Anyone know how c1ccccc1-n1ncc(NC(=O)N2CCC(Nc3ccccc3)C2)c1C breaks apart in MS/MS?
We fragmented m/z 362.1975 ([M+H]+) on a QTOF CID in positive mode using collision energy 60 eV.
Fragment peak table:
130.0654	100	C9H8N+
145.0763	80	C9H9N2+
200.0821	75	C11H10N3O+
157.0762	73	C10H9N2+
118.0655	71	C8H8N+
172.0869	40	C10H10N3+
77.0389	31	C6H5+
CCS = 194.1
